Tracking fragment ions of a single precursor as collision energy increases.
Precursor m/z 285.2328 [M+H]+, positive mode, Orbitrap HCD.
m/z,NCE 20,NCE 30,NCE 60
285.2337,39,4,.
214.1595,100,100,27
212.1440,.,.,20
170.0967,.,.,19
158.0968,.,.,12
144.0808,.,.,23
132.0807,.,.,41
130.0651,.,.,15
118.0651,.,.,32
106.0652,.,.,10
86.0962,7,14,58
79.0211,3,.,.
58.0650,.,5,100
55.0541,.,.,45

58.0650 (C3H8N+) becomes the base peak at high energy, while 214.1595 (C15H20N+) holds that role at low energy.
1. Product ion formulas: 214.1595 C15H20N+, 212.1440 C15H18N+, 170.0967 C12H12N+, 158.0968 C11H12N+, 144.0808 C10H10N+, 130.0651 C9H8N+, 86.0962 C5H12N+, 58.0650 C3H8N+
2. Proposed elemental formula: C19H28N2
3. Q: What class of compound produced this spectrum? Organoheterocyclic compounds > Indoles and derivatives > N-alkylindoles
4. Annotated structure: CN(C)CCCn1c2c(c3ccccc31)CCCCCC2
5. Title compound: Iprindole
